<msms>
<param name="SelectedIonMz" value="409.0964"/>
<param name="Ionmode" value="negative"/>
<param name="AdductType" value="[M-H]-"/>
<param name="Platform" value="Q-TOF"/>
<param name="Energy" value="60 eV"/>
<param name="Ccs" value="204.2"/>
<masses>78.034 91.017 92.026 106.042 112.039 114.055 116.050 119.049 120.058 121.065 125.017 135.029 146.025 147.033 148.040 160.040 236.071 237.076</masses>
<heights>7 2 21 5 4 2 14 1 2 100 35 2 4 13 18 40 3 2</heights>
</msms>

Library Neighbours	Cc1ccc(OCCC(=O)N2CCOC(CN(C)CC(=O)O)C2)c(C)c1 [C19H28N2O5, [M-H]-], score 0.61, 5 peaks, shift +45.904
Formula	C22H19ClN2O4
Fragments	160.040 C9H6NO2-; 148.040 C8H6NO2-; 125.017 C7H6Cl-; 121.065 C8H9O-; 116.050 C8H6N-
Name	3-(2-chlorophenyl)-2-({3-[(pyridin-3-yl)methoxy]phenyl}formamido)propanoic acid
Smiles	c1cccc(CC(NC(=O)c2cccc(OCc3cccnc3)c2)C(=O)O)c1Cl
